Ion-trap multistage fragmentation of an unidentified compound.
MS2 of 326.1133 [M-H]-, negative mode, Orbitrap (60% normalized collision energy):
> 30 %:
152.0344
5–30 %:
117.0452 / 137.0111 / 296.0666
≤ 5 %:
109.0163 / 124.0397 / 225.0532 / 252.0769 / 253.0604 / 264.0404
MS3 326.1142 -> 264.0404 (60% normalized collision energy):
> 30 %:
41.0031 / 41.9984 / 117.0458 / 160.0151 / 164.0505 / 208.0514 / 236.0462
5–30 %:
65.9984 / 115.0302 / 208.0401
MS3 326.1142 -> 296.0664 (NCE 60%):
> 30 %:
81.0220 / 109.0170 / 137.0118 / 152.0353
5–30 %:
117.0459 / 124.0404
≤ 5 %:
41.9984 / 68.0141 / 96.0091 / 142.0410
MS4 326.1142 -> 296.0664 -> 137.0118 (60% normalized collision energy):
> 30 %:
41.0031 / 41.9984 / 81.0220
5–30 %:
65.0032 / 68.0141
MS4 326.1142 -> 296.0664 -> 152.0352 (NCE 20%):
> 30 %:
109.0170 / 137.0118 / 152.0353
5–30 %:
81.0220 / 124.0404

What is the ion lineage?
C17H16N3O4- -(C2H6)-> C15H10N3O4-
1. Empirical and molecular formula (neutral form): C17H17N3O4
2. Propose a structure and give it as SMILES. O(C)c1cc(NC(=O)c2n[nH]c3ccccc23)cc(OC)c1OC
